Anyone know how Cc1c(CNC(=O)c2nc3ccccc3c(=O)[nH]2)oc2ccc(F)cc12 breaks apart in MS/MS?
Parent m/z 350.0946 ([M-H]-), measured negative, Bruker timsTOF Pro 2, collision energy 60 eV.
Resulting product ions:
big peaks (30-100%): 145.040 [C8H5N2O-]. mid-size peaks (5-30%): 111.024 [C9H3-]	102.034	121.046 [C8H6F-]. small peaks (0-5%): 150.044	213.043	169.043.
Collision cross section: 263.7
